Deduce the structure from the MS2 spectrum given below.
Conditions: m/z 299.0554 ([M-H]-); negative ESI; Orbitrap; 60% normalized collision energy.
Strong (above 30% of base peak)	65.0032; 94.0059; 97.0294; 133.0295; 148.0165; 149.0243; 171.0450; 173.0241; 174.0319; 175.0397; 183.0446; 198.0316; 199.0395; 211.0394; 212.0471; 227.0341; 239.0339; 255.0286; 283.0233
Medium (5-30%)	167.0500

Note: [M-H]- assumed; M = 299.0554 + 1.0073 = 300.0627 Da.
29 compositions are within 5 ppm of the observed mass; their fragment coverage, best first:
C11H13ClN4O4 +0.5 ppm, 100%
C10H13N4O5P +1.1 ppm, 100%
C14H14F2O3S -1.7 ppm, 100%
C16H12O6 -2.4 ppm, 100%
C9H9FN6O5 +2.8 ppm, 100%
Candidate C16H12O6 preferred (-2.4 ppm, RDBE 11); candidates such as C11H13ClN4O4 achieve the same coverage only with more heteroatom kinds.
Breaking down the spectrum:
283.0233 C15H7O6-, loss of CH4
255.0286 C14H7O5-, loss of C2H4O
239.0339 C14H7O4-, loss of C2H4O2
175.0397 C10H7O3-, loss of C6H4O3
174.0319 C10H6O3-, loss of C6H5O3
173.0241 C10H5O3-, loss of C6H6O3
149.0243 C8H5O3-, loss of C8H6O3
148.0165 C8H4O3-, loss of C8H7O3
133.0295 C8H5O2-, loss of C8H6O4
Rough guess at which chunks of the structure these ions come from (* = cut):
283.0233 *Oc1cc(O)cc2occ(-c3ccc(O)cc3O)c(=O)c12
175.0397 *c1cc(OC)c2c(=O)c(*)coc2c1
174.0319 *c1cc(OC)c2c(=O)c(*)coc2c1
173.0241 *c1cc(OC)c2c(=O)c(*)coc2c1
Structure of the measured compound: Barpisoflavone A, C16H12O6, COc1cc(O)cc2occ(-c3ccc(O)cc3O)c(=O)c12.
Classification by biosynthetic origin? Shikimates and Phenylpropanoids / Isoflavonoids
